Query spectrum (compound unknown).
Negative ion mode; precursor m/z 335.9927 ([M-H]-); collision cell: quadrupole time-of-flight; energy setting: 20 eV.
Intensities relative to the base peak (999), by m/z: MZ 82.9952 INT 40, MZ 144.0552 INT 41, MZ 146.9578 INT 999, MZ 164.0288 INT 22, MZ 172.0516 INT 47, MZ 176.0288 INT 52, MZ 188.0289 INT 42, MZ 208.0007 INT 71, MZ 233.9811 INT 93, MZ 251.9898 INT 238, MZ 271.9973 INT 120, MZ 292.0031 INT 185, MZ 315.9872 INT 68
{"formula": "C10H9F2N3O4S2", "smiles": "Cc1[nH]nc(C(F)F)c1NS(=O)(=O)c1csc(C(=O)O)c1", "name": "4-{[3-(difluoromethyl)-5-methyl-1H-pyrazol-4-yl]sulfamoyl}thiophene-2-carboxylic acid"}
